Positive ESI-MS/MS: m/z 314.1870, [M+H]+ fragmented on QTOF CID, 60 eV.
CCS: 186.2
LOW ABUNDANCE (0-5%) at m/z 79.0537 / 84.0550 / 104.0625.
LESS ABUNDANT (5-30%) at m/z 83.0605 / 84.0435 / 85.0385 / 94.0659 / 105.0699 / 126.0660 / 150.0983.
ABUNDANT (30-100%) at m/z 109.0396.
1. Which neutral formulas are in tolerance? C18H23N3O2 (+2.2 ppm), C17H28ClNO2 (-3.6 ppm), C13H29FNO4P (-6.7 ppm), C12H28ClN3O4 (+9.2 ppm), C13H21F2N7 (-9.3 ppm); 25 CHNOPSFCl formulas within 10 ppm
2. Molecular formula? C18H23N3O2
3. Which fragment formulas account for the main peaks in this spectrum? 109.0396 C5H5N2O+; 105.0699 C8H9+; 83.0605 C4H7N2+
4. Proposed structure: Cc1ccc2c(c1)C(NC(=O)c1cnn(CC(C)C)c1C)CO2
